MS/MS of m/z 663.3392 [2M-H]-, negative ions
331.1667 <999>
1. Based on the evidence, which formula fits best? C18H24N2O4
2. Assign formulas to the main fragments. 331.1667 C18H23N2O4-
3. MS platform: Bruker timsTOF Pro 2
4. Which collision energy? 20 eV
5. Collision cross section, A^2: 255.4
